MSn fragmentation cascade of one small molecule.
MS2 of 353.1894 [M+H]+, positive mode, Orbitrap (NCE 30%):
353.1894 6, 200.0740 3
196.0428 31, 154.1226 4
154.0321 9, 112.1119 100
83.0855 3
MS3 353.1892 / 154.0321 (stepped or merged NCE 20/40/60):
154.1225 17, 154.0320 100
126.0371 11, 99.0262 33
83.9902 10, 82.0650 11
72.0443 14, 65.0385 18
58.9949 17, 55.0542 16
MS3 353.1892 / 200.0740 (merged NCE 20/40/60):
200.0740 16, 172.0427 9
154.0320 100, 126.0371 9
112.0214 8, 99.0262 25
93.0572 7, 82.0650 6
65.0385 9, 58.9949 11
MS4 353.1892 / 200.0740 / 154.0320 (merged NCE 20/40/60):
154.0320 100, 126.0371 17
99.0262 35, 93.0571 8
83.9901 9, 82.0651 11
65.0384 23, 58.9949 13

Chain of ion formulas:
C18H29N2O3S+, minus C11H21NO2 gives C7H8NOS+
C18H29N2O3S+, minus C9H15NO gives C9H14NO2S+, minus C2H6O gives C7H8NOS+
1. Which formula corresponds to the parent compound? C18H28N2O3S
2. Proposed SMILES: N(CCC(=O)Nc1sc(CC)cc1C(=O)OCC)C1CCCCC1
